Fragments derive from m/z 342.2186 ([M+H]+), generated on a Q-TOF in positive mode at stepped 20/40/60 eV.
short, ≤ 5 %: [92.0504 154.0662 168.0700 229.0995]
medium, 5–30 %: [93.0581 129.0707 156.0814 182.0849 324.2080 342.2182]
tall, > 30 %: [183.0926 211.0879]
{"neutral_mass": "341.2103", "fragments": "211.0879 C13H11N2O+; 183.0926 C12H11N2+; 156.0814 C11H10N+", "formula": "C20H27N3O2", "rdbe": "9", "smiles": "c1(C(=O)NC(CC)C(O)C(C)C)cccc(NCc2ccccn2)c1"}
